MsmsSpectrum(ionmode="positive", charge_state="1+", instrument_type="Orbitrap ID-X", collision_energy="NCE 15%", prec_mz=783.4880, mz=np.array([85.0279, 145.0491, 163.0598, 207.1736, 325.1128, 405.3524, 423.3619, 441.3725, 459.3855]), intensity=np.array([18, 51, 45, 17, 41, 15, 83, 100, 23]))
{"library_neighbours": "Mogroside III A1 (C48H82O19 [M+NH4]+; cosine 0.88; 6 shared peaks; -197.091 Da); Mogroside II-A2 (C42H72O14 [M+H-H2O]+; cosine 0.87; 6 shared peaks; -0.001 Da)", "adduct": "[M+H-H2O]+", "formula": "C42H72O14", "precursor_ion": "C42H71O13+", "groups": "alcohol, glycoside, steroid-type tetracycle", "smiles": "C1(C(C)CCC(OC2OC(CO)C(O)C(O)C2OC2OC(CO)C(O)C(O)C2O)C(C)(C)O)CCC2(C)C3CC=C4C(CCC(O)C4(C)C)C3(C)C(O)CC12C", "name": "Mogroside II-A"}
